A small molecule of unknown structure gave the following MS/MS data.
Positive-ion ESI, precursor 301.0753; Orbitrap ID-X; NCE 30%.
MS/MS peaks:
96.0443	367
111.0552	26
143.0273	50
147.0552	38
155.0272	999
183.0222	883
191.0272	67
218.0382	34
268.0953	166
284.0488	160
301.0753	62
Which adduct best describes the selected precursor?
[M+H]+
Composition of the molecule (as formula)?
C14H12N4O2S
Structure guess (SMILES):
n1c(SCC(=O)Nc2ccccc2C#N)[nH]c(C)cc1=O
